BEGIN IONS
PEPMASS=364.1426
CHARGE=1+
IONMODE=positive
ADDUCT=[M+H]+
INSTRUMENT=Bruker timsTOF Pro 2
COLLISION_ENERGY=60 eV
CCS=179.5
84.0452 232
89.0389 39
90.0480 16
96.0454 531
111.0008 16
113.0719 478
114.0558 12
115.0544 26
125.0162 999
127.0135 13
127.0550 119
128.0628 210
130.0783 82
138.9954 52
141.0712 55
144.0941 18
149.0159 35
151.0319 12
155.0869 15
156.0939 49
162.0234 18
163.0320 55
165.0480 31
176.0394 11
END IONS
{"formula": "C18H22ClN3O3", "smiles": "N(Cc1cc(C)on1)C(=O)NCC1(c2ccc(Cl)cc2)CCOCC1", "name": "1-{[4-(4-chlorophenyl)oxan-4-yl]methyl}-3-[(5-methyl-1,2-oxazol-3-yl)methyl]urea"}
